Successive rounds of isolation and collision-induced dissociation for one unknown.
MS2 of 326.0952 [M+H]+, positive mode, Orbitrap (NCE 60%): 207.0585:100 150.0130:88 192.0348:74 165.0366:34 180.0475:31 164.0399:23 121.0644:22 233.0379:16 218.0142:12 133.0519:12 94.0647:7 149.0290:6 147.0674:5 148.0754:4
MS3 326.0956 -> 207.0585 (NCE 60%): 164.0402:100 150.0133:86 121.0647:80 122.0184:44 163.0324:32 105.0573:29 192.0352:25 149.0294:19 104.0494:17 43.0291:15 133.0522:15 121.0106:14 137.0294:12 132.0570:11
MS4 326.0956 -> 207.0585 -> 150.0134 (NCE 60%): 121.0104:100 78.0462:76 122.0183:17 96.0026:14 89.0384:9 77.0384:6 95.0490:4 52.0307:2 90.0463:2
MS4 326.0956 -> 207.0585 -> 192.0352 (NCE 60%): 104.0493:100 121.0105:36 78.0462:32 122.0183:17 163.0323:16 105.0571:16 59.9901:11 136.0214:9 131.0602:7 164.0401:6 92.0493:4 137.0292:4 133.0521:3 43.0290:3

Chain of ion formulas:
C17H16N3O2S+ -(C7H5NO)-> C10H11N2OS+ -(CH3)-> C9H8N2OS+
{"formula": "C17H15N3O2S", "name": "1-(4-(4-methoxyphenyl)thiazol-2-yl)-3-phenylurea", "smiles": "COc1ccc(-c2csc(NC(=O)Nc3ccccc3)n2)cc1"}
